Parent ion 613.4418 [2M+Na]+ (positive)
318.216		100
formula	C16H29N3O2
instrument	Bruker timsTOF Pro 2
collision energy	20 eV
ccs	258.4
